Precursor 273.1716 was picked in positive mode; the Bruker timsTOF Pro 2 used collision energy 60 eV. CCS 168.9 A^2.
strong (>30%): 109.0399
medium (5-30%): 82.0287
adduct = [M+H]+
candidate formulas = C12H21FN4O2 (-1.9 ppm), C15H20N4O (+2.2 ppm), C9H22F2N4O3 (-6.1 ppm), C10H20F4N4 (+7.0 ppm); 10 CHNOPSFCl formulas within 10 ppm
formula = C15H20N4O
fragments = 109.0399 C5H5N2O+
smiles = Cc1cccnc1CNC(=O)c1cnn(C(C)C)c1C
name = 5-methyl-N-[(3-methylpyridin-2-yl)methyl]-1-(propan-2-yl)-1H-pyrazole-4-carboxamide
